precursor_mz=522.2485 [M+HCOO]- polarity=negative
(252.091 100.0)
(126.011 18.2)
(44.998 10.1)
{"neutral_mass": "477.2507", "formula": "C24H36ClN5O3", "fragments": "252.091 C12H15ClN3O-, 126.011 C6H5ClN-", "smiles": "CCC(CC)C(=O)N1CCC(NC(=O)N2CCN(CC(=O)Nc3ccccc3Cl)CC2)CC1", "instrument": "Orbitrap ID-X", "collision_energy": "60% (normalized)"}
